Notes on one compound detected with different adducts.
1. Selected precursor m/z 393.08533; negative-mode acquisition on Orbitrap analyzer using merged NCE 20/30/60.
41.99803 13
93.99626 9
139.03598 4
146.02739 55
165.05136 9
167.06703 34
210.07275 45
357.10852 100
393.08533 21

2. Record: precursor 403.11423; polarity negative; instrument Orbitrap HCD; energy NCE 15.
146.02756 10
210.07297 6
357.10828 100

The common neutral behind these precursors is 358.1159 from 393.08533 as [M+Cl]-; 358.1160 from 403.11423 as [M+HCOO]-.
Q: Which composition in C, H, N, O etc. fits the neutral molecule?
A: C16H20F2N2O3S
Q: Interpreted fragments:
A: from the [M+Cl]- precursor, 357.10852 C16H19F2N2O3S-, 146.02739 C5H8NO2S-, 139.03598 C8H5F2-, 93.99626 CH4NO2S-, 41.99803 CNO-
Q: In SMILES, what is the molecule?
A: CC1(c2ccc(F)c(F)c2)CC1C(=O)NC1CC(NS(C)(=O)=O)C1
